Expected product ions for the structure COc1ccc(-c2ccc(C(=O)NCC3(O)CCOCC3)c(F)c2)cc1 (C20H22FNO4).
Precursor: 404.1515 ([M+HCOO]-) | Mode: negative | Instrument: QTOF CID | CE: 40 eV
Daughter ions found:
30-100%:
201.073 [C13H10FO-],181.065 [C13H9O-]
5-30%:
358.149 [C20H21FNO4-],308.132,308.125,223.065,199.075,156.066 [C7H10NO3-]
CCS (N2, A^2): 204.8
